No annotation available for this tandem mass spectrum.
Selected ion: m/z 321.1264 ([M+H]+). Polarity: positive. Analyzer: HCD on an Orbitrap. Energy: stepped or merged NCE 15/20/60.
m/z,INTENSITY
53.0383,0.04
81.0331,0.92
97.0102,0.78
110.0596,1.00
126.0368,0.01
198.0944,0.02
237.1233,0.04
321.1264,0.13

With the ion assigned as [M+H]+, the free molecule has mass 321.1264 - 1.0073 = 320.1191.
formula_candidates=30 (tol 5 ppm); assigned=C16H20N2O3S; error=-1.1 ppm; rdbe=8
Here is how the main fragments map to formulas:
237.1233 C12H17N2O3+, loss of C4H4S
110.0596 C6H8NO+, loss of C10H13NO2S
97.0102 C5H5S+, loss of C11H16N2O3
81.0331 C5H5O+, loss of C11H16N2O2S
53.0383 C4H5+, loss of C12H16N2O3S
Substructure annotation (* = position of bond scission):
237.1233 *CN(Cc1ccoc1)C(=O)NC1CCOCC1
110.0596 *CN(*)Cc1ccoc1
97.0102 *Cc1cccs1
81.0331 *Cc1ccoc1
So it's O=C(NC1CCOCC1)N(Cc1ccoc1)Cc1cccs1, which fits C16H20N2O3S.
